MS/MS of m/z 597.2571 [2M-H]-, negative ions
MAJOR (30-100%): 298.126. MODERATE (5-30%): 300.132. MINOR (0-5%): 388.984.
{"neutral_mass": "299.1333", "formula": "C15H19F2NO3", "fragments": "298.126 C15H18F2NO3-", "instrument": "Bruker timsTOF Pro 2", "collision_energy": "60 eV"}
